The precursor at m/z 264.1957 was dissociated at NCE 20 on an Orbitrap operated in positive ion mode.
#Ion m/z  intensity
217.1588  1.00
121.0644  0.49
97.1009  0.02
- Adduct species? [M+H]+
- Candidate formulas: C16H25NO2 (-0.4 ppm), C11H26ClN5 (+2.8 ppm), C9H25N7S (-3.0 ppm), C13H26FNO3 (-4.7 ppm)
- Which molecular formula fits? C16H25NO2
- Peak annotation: 217.1588 C15H21O+; 121.0644 C8H9O+
- Identity: Emixustat
- Proposed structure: NCCC(O)c1cccc(OCC2CCCCC2)c1
